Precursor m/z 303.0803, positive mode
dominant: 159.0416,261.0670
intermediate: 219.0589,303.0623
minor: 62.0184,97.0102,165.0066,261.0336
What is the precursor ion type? [M+H]+. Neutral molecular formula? C15H14N2O3S. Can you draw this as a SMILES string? COc1ccc(Nc2nc(-c3ccoc3)cs2)c(OC)c1. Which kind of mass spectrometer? Orbitrap ID-X. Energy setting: NCE 30%.
